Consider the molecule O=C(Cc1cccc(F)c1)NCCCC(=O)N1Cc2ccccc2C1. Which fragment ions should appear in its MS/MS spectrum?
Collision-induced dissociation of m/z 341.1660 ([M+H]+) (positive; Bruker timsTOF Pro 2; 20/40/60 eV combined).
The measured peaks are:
| m/z | rel. int. |
|---|---|
| 86.060 | 100 |
| 87.044 | 7 |
| 91.055 | 16 |
| 109.045 | 18 |
| 118.066 | 11 |
| 119.050 | 11 |
| 120.081 | 47 |
| 146.061 | 61 |
| 187.124 | 20 |
| 188.108 | 97 |
| 222.093 | 11 |
| 341.167 | 42 |
Ion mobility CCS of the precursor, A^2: 186.4
